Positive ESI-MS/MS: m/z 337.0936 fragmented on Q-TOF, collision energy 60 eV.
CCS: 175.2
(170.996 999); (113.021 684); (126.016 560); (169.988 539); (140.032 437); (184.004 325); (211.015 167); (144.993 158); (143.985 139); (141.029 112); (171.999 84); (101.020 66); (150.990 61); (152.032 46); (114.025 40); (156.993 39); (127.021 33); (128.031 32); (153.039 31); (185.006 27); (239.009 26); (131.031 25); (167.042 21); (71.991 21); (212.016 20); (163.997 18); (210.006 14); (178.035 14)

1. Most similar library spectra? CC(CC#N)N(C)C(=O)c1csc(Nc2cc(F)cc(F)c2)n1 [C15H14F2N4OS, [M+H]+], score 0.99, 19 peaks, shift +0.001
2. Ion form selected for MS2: [M+H]+
3. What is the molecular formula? C15H14F2N4OS
4. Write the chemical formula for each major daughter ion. 211.015 C9H5F2N2S+; 128.031 C6H4F2N+; 126.016 C6H2F2N+; 113.021 C6H3F2+
5. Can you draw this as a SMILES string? CCN(CCC#N)C(=O)c1csc(Nc2cc(F)cc(F)c2)n1
6. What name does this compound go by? N-(2-cyanoethyl)-2-[(3,5-difluorophenyl)amino]-N-ethyl-1,3-thiazole-4-carboxamide
